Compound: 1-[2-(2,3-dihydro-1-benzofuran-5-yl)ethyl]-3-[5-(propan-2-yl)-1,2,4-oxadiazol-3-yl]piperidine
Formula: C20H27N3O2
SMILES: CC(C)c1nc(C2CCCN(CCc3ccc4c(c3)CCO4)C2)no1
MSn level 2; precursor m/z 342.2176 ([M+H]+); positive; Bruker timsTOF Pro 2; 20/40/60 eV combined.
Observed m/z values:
TALL at m/z 135.0810 [C9H11O+], 147.0810 [C10H11O+], 342.2182 [C20H28N3O2+].
MEDIUM at m/z 91.0543 [C7H7+], 105.0702 [C8H9+], 107.0494 [C7H7O+], 119.0859 [C9H11+], 128.0625 [C10H8+], 132.0574 [C7H6N3+].
SHORT at m/z 77.0385 [C6H5+], 79.0541 [C6H7+], 103.0543 [C8H7+], 117.0702 [C9H9+], 120.0571 [C6H6N3+], 127.0546 [C10H7+].
